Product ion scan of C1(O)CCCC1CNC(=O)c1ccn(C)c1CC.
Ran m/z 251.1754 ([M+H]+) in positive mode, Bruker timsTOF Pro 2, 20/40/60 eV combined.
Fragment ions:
Mz 92.0503 Int 2 C6H6N+; Mz 93.0586 Int 16 C6H7N+; Mz 108.0818 Int 8 C7H10N+; Mz 121.0533 Int 8 C7H7NO+; Mz 136.0768 Int 100 C8H10NO+
